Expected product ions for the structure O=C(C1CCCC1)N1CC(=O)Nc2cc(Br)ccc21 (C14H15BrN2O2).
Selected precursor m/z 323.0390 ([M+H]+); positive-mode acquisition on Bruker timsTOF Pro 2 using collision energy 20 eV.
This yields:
Mass Height ion
323.0401 100 C14H16BrN2O2+
295.0441 60 C13H16BrN2O+
198.9867 56 C7H8BrN2+
97.0657 11 C6H9O+
